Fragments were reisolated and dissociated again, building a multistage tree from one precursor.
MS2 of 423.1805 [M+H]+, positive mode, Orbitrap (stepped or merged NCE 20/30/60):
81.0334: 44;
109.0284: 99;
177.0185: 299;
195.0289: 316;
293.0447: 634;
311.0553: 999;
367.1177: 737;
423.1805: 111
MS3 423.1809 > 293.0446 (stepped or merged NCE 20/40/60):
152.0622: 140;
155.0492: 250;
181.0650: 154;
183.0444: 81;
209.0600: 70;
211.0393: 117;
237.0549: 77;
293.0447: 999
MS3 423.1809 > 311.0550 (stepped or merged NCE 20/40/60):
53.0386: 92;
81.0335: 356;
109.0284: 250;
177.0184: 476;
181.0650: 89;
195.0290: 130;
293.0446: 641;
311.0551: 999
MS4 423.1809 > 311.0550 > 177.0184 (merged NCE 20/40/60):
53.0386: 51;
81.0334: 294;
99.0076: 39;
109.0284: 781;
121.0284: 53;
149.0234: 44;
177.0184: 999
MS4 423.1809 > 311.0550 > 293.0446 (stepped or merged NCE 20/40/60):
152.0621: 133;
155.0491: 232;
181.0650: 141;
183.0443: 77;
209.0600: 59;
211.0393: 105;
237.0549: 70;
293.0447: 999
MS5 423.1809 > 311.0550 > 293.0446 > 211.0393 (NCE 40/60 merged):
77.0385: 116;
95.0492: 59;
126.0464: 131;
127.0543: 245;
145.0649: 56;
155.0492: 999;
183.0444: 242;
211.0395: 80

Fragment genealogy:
C25H27O6+ -(C8H18O)-> C17H9O5+
C25H27O6+ -(C8H16)-> C17H11O6+ -(H2O)-> C17H9O5+
Based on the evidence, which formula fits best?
C25H26O6
Can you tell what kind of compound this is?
Isoflavonoids / Isoflavans
State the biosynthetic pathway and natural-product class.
Shikimates and Phenylpropanoids / Isoflavonoids
Compound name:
8-prenylluteone
Translate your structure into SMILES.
CC(C)=CCc1c(O)c(CC=C(C)C)c(O)c2c(=O)c(-c3ccc(O)cc3O)coc12
